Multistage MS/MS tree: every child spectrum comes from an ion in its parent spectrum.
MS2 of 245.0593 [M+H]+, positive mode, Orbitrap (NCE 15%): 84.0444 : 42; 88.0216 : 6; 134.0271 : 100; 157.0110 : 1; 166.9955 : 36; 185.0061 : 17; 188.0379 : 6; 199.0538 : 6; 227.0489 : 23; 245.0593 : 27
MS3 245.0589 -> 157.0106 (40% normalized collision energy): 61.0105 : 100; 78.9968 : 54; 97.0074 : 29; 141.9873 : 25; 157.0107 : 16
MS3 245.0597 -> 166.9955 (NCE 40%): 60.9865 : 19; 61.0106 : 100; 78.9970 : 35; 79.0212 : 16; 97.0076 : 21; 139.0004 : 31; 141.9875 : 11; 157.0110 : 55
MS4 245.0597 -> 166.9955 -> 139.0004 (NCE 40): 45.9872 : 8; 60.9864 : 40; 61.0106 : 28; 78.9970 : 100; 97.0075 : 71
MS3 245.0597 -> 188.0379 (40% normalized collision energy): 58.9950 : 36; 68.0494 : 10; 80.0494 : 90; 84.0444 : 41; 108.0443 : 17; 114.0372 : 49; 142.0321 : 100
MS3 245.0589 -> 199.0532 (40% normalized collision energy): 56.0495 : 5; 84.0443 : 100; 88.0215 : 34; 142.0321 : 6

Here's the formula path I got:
C9H13N2O4S+ -(C2H3NO)-> C7H10NO3S+
C9H13N2O4S+ -(CH2O2)-> C8H11N2O2S+
Formula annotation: C9H12N2O4S
Predicted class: Organic acids and derivatives > Carboxylic acids and derivatives > Amino acids, peptides, and analogues
Deduced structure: N1C(=O)CCC1C(=O)N1CSCC1C(=O)O
Which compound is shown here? Pidotimod
